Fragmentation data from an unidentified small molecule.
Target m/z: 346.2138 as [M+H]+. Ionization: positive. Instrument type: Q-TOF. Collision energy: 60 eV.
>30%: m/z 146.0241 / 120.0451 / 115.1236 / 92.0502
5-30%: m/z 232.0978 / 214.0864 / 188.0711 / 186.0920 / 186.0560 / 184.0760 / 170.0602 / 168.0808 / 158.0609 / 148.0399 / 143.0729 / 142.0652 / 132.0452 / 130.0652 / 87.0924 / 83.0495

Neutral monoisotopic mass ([M+H]+): 346.2138 - 1.0073 = 345.2065 Da
For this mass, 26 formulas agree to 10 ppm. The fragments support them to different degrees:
C12H27N9OS +1.7 ppm, 69%
C19H27N3O3 +3.7 ppm, 100%
C14H25F2N7O -6.8 ppm, 68%
C16H29ClFN5 -8.8 ppm, 84%
C19H27N3O3 (+3.7 ppm, RDBE 8) gives the best fit to the product ions.
Assign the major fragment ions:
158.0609 C10H8NO+, loss of C9H20N2O2
146.0241 C8H4NO2+, loss of C11H24N2O
120.0451 C7H6NO+, loss of C12H22N2O2
115.1236 C6H15N2+, loss of C13H13NO3
92.0502 C6H6N+, loss of C13H22N2O3
87.0924 C4H11N2+, loss of C15H17NO3
83.0495 C5H7O+, loss of C14H21N3O2
Annotated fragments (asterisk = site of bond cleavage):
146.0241 *C(=O)Nc1ccccc1C(*)=O
115.1236 *N1CCCN(C)CC1
92.0502 *Nc1ccccc1*
83.0495 *C1CCOCC1
Assigned: N-[2-(4-methyl-1,4-diazepane-1-carbonyl)phenyl]oxane-4-carboxamide / C19H27N3O3 / CN1CCCN(C(=O)c2ccccc2NC(=O)C2CCOCC2)CC1
